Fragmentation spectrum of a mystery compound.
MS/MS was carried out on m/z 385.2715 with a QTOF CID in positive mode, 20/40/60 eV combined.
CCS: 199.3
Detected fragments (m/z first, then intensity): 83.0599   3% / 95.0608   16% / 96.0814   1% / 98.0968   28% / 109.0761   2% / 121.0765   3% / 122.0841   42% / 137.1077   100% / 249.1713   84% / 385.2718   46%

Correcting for [M+H]+, the parent compound comes out at 385.2715 - 1.0073 = 384.2642 Da.
29 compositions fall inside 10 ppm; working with C21H32N6O (+1.2 ppm; RDBE 9).
Peak-by-peak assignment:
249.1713 C13H21N4O+, loss of C8H12N2
137.1077 C8H13N2+, loss of C13H20N4O
122.0841 C7H10N2+, loss of C14H23N4O
121.0765 C7H9N2+, loss of C14H24N4O
98.0968 C6H12N+, loss of C15H21N5O
95.0608 C5H7N2+, loss of C16H26N4O
Which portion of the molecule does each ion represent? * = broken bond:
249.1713 *N1CCCC(N(Cc2cncnc2)C(C)=O)CC1
137.1077 *Cc1c[nH]nc1C(C)(C)C
122.0841 *c1c[nH]nc1C(C)(C)C
121.0765 *c1c[nH]nc1C(C)(C)C
So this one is N-{1-[(3-tert-butyl-1H-pyrazol-4-yl)methyl]azepan-4-yl}-N-[(pyrimidin-5-yl)methyl]acetamide, C21H32N6O, with SMILES CC(=O)N(Cc1cncnc1)C1CCCN(Cc2c[nH]nc2C(C)(C)C)CC1.
